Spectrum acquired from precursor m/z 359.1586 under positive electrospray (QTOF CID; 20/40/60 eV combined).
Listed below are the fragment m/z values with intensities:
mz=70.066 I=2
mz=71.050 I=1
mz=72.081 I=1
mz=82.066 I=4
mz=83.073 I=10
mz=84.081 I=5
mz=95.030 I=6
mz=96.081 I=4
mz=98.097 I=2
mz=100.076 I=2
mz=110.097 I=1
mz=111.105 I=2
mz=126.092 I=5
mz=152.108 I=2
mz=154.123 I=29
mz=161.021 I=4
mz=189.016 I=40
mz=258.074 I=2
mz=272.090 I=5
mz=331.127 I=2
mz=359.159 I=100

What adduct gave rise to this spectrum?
[M+H]+
Which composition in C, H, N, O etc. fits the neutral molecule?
C17H21F3N2O3
Best-matching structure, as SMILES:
O=C(NC1CCN(C2CCOC2)CC1)c1ccc(OC(F)(F)F)cc1
